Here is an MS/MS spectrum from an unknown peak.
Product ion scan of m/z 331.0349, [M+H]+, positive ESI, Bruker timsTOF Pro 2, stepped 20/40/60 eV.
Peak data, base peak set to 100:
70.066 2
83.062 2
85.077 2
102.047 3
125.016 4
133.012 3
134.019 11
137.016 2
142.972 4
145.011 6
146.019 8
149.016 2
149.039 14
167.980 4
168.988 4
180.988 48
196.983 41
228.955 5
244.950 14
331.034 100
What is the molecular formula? C13H15ClN2O2S2. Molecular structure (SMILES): Cc1sc2ccc(Cl)cc2c1S(=O)(=O)NC1CCNC1.
